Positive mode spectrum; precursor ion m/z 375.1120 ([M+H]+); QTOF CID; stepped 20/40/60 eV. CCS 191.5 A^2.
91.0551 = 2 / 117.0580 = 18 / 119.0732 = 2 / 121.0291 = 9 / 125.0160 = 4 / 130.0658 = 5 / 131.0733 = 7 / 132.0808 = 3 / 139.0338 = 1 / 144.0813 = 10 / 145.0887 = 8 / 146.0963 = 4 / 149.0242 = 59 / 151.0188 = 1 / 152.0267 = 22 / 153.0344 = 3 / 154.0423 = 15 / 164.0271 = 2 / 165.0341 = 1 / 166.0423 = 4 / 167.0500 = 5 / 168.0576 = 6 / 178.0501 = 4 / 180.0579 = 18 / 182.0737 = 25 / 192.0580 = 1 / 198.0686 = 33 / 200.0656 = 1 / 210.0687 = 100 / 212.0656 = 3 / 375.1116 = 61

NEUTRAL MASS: 374.1033
CANDIDATE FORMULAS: C14H19FN4O5S (-3.5 ppm), C19H19ClN2O4 (+3.7 ppm), C18H19N2O5P (+4.2 ppm); 139 CHNOPSFCl formulas within 10 ppm
FORMULA: C19H19ClN2O4
FRAGMENTS: 210.0687 C11H13ClNO+, 198.0686 C10H13ClNO+, 149.0242 C8H5O3+
RDBE: 11
GROUPS: carboxylic acid; amide; aniline nitrogen; benzene ring; morpholine; aryl chloride
NAME: 4-({[5-chloro-2-(morpholin-4-yl)phenyl]methyl}carbamoyl)benzoic acid
SMILES: O=C(O)c1ccc(C(=O)NCc2cc(Cl)ccc2N2CCOCC2)cc1
